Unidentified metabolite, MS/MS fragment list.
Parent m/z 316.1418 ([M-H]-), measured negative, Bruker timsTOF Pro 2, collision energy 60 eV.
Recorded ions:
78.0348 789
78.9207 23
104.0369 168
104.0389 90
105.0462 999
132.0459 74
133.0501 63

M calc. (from [M-H]-): 316.1418 + 1.0073 = 317.1491 Da
formula_candidates=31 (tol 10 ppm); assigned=C15H19N5O3; error=+0.9 ppm; rdbe=9
How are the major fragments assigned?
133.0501 C6H5N4-, loss of C9H13NO3
104.0369 C3H6NO3-, loss of C12H12N4
Substructures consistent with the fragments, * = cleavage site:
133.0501 *c1ccnc2c1nnn2C
104.0369 *C(=O)N(*)CC(=O)O
The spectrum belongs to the C15H19N5O3 compound Cn1nnc2c(C(=O)N(CC(=O)O)C3CCCCC3)ccnc21.
